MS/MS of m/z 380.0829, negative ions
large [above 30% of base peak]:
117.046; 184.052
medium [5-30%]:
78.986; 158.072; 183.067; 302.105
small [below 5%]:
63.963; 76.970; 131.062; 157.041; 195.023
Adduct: [M-H]-
Neutral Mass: 381.0896
Formula: C18H15N5O3S
Fragments: 302.105 C17H12N5O-, 184.052 C10H6N3O-, 158.072 C9H8N3-, 117.046 C7H5N2-, 78.986 CH3O2S-, 63.963 O2S-
Rdbe: 14
Groups: amide, sulfone, benzene ring, pyridine, imidazole, pyrazole
Smiles: CS(=O)(=O)c1nc(C(=O)Nc2cccc(-c3cn[nH]c3)c2)c2ccccn12
Instrument: Bruker timsTOF Pro 2
Collision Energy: 40 eV
Ccs: 197.9
